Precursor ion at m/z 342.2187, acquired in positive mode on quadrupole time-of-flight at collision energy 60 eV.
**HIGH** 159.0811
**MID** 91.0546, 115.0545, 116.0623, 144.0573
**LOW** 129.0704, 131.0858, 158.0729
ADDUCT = [M+H]+
FORMULA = C20H27N3O2
SMILES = Cc1cc2cc(CN3CCC(N4CCCNC4=O)CC3)oc2cc1C
NAME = 1-{1-[(5,6-dimethyl-1-benzofuran-2-yl)methyl]piperidin-4-yl}-1,3-diazinan-2-one
